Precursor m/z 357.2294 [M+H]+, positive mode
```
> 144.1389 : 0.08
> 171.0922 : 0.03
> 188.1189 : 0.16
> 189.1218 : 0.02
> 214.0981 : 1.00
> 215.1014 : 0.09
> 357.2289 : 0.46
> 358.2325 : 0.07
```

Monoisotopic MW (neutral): 356.2212
Predicted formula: C20H28N4O2
Assigned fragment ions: 214.0981 C12H12N3O+, 188.1189 C11H14N3+, 171.0922 C11H11N2+, 144.1389 C8H18NO+
Loss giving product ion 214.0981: C8H17NO
SMILES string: CC1(CNC(=O)NCc2nc3ccccc3n2C2CC2)CCCCC1O
Identified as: 3-[(1-cyclopropyl-1H-1,3-benzodiazol-2-yl)methyl]-1-[(2-hydroxy-1-methylcyclohexyl)methyl]urea
Instrument: Bruker timsTOF Pro 2
Which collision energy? 20 eV
CCS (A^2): 192.0
